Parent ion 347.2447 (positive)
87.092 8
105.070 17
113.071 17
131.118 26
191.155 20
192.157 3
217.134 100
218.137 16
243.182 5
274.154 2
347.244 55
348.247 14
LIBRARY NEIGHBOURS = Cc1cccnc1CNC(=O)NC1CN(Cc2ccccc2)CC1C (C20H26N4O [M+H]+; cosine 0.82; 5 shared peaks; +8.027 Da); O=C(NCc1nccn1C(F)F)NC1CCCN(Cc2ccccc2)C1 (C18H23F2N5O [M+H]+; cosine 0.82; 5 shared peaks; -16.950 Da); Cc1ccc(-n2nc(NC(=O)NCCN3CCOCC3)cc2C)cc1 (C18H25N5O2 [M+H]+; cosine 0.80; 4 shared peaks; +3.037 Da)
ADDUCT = [M+H]+
FORMULA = C19H30N4O2
FRAGMENTS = 217.134 C13H17N2O+; 191.155 C12H19N2+; 131.118 C6H15N2O+; 113.071 C5H9N2O+; 105.070 C8H9+
SMILES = CCN(CC)C(=O)CNC(=O)NC1CCN(C(C)c2ccccc2)C1
INSTRUMENT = Bruker timsTOF Pro 2
COLLISION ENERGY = 20 eV
CCS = 189.7
